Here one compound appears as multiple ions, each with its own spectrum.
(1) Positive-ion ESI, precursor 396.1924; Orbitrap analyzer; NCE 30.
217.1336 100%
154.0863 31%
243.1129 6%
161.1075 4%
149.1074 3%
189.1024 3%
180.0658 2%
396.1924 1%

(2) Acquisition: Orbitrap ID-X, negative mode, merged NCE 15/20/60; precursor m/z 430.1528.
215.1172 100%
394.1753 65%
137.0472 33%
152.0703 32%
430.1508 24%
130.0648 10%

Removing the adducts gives 395.1851 from 396.1924 as [M+H]+; 395.1834 from 430.1528 as [M+Cl]-.
Q: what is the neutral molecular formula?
C22H25N3O4
Assign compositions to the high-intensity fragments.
from the [M+Cl]- precursor, 394.1753 C22H24N3O4-; 215.1172 C13H15N2O-; 152.0703 C8H10NO2-; 137.0472 C7H7NO2-; 130.0648 C9H8N-
Molecular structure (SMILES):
COc1cc(NC(=O)Nc2ccc3c(c2)CCCN3C(=O)C2CC2)cc(OC)c1
